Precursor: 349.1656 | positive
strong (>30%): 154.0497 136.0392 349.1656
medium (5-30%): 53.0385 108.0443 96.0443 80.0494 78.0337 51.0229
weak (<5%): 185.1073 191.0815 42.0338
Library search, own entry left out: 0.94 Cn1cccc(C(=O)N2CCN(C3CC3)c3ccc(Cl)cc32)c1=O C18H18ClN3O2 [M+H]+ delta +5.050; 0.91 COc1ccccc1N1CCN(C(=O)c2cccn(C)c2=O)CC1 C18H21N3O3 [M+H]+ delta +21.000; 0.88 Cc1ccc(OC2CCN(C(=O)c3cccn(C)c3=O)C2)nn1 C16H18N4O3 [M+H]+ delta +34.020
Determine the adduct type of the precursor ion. [M+H]+
Formula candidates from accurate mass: C12H21F5N4O2 (-0.4 ppm), C20H20N4O2 (-0.9 ppm), C13H17FN10O (+3.6 ppm), C17H26F2O3S (+3.6 ppm); 32 CHNOPSFCl formulas within 5 ppm
Anyone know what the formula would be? C20H20N4O2
Which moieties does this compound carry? amide; benzene ring; pyridine; imidazole
SMILES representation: Cn1cccc(C(=O)N2CC(n3c(C4CC4)nc4ccccc43)C2)c1=O
Which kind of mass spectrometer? Orbitrap ID-X, MSn scans merged into one pseudo-MS2
Energy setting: merged NCE 20/40/45/60
